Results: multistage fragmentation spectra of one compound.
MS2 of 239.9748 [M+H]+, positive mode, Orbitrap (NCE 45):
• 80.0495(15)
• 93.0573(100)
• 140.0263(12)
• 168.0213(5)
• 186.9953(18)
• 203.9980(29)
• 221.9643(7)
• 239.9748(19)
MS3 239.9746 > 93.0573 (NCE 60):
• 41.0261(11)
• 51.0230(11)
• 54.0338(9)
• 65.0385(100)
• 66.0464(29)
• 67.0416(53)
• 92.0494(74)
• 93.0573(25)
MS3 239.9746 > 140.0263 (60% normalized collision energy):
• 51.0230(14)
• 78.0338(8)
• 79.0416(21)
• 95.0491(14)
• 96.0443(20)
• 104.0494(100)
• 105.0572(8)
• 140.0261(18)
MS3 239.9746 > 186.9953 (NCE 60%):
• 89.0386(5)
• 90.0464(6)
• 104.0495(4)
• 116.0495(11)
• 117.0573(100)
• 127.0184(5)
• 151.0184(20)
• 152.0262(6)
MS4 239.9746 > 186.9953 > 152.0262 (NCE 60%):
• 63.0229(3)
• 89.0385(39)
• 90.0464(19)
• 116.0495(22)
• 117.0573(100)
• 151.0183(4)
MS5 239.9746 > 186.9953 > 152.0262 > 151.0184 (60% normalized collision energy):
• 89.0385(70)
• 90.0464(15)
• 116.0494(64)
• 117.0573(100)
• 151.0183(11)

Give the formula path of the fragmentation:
C8H9Cl3NO+ -(C2H2Cl3O)-> C6H7N+
C8H9Cl3NO+ -(CH2Cl2O)-> C7H7ClN+
C8H9Cl3NO+ -(ClH2O)-> C8H7Cl2N+ -(Cl)-> C8H7ClN+ -(H)-> C8H6ClN+
Composition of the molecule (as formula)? C8H8Cl3NO. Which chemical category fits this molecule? Organoheterocyclic compounds > Pyridines and derivatives. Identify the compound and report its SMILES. OC(Cc1ccncc1)C(Cl)(Cl)Cl. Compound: PETCM.
